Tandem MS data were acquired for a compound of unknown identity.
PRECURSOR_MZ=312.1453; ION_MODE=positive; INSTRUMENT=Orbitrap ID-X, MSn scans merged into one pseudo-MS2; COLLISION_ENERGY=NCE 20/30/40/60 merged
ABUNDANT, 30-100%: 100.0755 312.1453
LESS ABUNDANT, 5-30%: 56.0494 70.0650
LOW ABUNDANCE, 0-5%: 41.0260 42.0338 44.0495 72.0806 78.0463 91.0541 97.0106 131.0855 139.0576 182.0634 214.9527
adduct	[M+H]+
precursor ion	C16H18N5O2+
fragments	100.0755 C5H10NO+, 70.0650 C4H8N+, 56.0494 C3H6N+
formula	C16H17N5O2
rdbe	11
groups	amide, tertiary amine, nitrile, benzene ring, morpholine, pyrazole
smiles	N#Cc1cnn(-c2ccccc2)c1NC(=O)CN1CCOCC1
